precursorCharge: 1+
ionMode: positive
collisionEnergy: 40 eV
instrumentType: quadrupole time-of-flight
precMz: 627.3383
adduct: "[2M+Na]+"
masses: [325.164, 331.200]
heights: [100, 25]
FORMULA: C16H22N4O2
